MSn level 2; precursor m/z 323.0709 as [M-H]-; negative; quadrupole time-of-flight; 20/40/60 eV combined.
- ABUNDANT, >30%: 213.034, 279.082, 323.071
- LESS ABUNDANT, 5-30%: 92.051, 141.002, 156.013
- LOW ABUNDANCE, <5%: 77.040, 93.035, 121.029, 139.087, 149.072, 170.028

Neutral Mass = 324.0780
Formula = C14H16N2O5S
Groups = carboxylic acid, amide, sulfonamide, benzene ring
Smiles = O=C(CNS(=O)(=O)c1ccc(C(=O)O)cc1)NC1C=CCC1
